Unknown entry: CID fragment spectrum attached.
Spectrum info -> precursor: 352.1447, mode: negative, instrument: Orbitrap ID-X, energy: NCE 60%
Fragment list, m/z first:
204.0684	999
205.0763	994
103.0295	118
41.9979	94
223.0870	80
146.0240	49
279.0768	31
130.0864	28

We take [M-H]-, so the intact neutral weighs 352.1447 + 1.0073 = 353.1520 Da.
With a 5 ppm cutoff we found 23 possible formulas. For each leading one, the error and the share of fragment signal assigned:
C13H17F2N9O -1.2 ppm, 95%
C23H19N3O -2.4 ppm, 95%
C14H27NO7S +3.3 ppm, 93%
Coverage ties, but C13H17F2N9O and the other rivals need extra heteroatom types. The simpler C23H19N3O is right (-2.4 ppm; RDBE 16).
Reading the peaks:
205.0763 C14H9N2-, loss of C9H9NO
204.0684 C14H8N2-, loss of C9H10NO
41.9979 CNO-, loss of C22H18N2; cyanate
Structural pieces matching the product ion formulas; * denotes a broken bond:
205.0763 *c1cc(-c2cccnc2)nc2ccccc12
204.0684 *c1cc(-c2cccnc2)nc2ccccc12
Our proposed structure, O=C(NCCc1ccccc1)c1cc(-c2cccnc2)nc2ccccc12, matches the formula C23H19N3O.
